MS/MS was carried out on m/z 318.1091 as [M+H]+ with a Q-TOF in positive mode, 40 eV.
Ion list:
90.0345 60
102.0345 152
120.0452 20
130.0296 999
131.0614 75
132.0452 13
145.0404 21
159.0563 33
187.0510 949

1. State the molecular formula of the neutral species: C15H15N3O5
2. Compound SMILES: Cc1noc(-c2ccccc2C(=O)N2CCOC(C(=O)O)C2)n1
